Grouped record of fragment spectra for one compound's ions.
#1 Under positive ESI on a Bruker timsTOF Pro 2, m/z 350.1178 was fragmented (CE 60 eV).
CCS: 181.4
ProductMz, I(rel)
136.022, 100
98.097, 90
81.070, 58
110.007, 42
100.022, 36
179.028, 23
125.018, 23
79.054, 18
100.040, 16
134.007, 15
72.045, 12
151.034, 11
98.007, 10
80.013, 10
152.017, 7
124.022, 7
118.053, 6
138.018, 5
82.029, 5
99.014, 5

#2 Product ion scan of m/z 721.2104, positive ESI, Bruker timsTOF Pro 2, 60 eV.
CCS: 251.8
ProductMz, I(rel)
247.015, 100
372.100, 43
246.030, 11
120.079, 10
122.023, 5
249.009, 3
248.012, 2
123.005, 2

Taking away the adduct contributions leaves 349.1105 from 350.1178 as [M+H]+, 349.1106 from 721.2104 as [2M+Na]+.
Formula: C16H19N3O4S
Fragments: from the [2M+Na]+ precursor, 122.023 C6H4NO2+, 120.079 C6H11NNa+
Smiles: O=C(CCc1nc(-c2cccs2)no1)NC1(C(=O)O)CCCCC1
